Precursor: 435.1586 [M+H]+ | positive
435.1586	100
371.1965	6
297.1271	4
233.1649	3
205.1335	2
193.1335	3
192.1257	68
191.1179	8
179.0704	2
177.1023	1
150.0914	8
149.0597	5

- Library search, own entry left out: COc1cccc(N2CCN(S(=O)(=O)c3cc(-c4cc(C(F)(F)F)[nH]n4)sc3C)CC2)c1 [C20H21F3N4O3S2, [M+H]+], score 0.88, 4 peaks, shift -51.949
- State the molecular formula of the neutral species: C21H26N2O6S
- Which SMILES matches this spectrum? COc1cccc(N2CCN(S(=O)(=O)CCCOc3ccc4c(c3)OCO4)CC2)c1
- Instrument: Orbitrap ID-X
- Energy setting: NCE 20
